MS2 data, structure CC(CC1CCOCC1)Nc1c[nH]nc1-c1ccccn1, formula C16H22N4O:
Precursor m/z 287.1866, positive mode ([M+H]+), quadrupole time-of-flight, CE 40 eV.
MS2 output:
[(173.0827,6), (161.0826,100), (144.0563,8), (134.0718,21), (133.0761,8), (107.0615,25), (106.0655,43), (105.0450,9), (93.0577,18), (81.0700,4), (67.0547,4)]
CCS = 169.6
